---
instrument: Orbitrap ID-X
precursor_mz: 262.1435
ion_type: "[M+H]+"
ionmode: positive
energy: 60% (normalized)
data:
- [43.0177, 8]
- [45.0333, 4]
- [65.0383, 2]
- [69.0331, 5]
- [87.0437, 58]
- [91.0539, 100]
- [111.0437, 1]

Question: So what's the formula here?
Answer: C15H19NO3
Question: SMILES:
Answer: CC1(C2(C(=O)NCc3ccccc3)CC2)OCCO1
